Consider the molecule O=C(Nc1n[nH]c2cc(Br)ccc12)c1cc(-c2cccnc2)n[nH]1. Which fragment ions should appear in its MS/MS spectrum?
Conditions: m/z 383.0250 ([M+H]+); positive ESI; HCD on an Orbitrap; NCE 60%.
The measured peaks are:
- 116.0495[100]
- 190.0612[44]
- 172.0506[21]
- 89.0385[19]
- 144.0444[6]
- 211.9820[5]
- 133.0635[3]
